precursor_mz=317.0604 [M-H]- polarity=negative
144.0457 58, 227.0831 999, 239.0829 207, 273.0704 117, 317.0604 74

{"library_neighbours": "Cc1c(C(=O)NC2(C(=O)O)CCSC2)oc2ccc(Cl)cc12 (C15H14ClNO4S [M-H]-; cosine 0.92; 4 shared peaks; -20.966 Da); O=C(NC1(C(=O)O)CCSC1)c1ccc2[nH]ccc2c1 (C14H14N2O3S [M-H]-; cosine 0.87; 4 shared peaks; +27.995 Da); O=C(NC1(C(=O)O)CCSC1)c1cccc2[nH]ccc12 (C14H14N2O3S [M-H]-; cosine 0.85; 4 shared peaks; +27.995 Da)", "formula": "C15H14N2O4S", "precursor_ion": "C15H13N2O4S-", "fragments": "273.0704 C14H13N2O2S-; 239.0829 C14H11N2O2-; 227.0831 C13H11N2O2-; 144.0457 C9H6NO-", "neutral_losses": "CO2 (carbon dioxide) to 273.0704", "smiles": "C1SCCC1(NC(=O)c1cc2ccccc2c(=O)[nH]1)C(=O)O", "instrument": "Bruker timsTOF Pro 2", "collision_energy": "20 eV", "ccs": "172.8"}
